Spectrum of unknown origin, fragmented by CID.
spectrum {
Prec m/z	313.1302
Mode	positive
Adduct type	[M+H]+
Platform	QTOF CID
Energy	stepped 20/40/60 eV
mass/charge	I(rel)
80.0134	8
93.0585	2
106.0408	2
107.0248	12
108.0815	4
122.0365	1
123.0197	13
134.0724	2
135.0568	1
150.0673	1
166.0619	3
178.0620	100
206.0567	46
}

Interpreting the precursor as [M+H]+ gives M = 313.1302 - 1.0073, i.e. 312.1229 Da.
Exam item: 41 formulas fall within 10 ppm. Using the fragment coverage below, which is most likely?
C9H16N10OS 0.0 ppm, 100%
C13H17FN4O4 -1.5 ppm, 100%
C16H16N4O3 +2.2 ppm, 100%
C14H21N2O4P -3.1 ppm, 100%
C11H17ClN8O +4.9 ppm, 100%
Fragment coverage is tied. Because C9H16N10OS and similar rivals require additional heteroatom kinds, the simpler C16H16N4O3 is chosen (+2.2 ppm; RDBE 11).
Going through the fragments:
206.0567 C9H8N3O3+, loss of C7H9N
178.0620 C8H8N3O2+, loss of C8H9NO
108.0815 C7H10N+, loss of C9H7N3O3
107.0248 C5H3N2O+, loss of C11H14N2O2
The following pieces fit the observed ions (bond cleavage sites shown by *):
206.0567 *C(=O)Cn1c(=O)c(C#N)cn(CC)c1=O
178.0620 *Cn1c(=O)c(C#N)cn(CC)c1=O
108.0815 *N(C)c1ccccc1
Taken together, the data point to 2-(5-cyano-3-ethyl-2,6-dioxo-1,2,3,6-tetrahydropyrimidin-1-yl)-N-methyl-N-phenylacetamide (C16H16N4O3; CCn1cc(C#N)c(=O)n(CC(=O)N(C)c2ccccc2)c1=O).
